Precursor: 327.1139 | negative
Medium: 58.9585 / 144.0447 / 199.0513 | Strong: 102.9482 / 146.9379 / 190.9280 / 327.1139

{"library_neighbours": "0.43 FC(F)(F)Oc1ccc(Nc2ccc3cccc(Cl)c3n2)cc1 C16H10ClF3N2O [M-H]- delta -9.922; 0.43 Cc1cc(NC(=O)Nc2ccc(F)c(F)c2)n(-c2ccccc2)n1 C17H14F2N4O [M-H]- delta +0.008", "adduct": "[M-H]-", "neutral_mass": "328.1212", "formula": "C21H16N2O2", "fragments": "199.0513 C11H7N2O2-", "groups": "amide, benzene ring, pyridine, furan", "smiles": "O=C(NCc1cncc(-c2ccco2)c1)c1cccc2ccccc12", "instrument": "Orbitrap ID-X", "collision_energy": "stepped or merged NCE 20/45/60"}
